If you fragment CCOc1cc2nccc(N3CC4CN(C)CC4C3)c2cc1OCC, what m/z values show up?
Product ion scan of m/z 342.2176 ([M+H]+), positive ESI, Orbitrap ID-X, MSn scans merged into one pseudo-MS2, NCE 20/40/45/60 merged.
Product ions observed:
strong (>30%): 162.0548 190.0861 [C11H12NO2+] 218.1176 [C13H16NO2+] 342.2171 [C20H28N3O2+]
medium (5-30%): 58.0649 [C3H8N+] 89.0385 106.0650 [C7H8N+] 116.0494 133.0521 134.0599 174.0548 298.1550 [C17H20N3O2+] 314.1863 [C18H24N3O2+]
weak (<5%): 107.0490 189.0658 215.0815 [C12H11N2O2+]
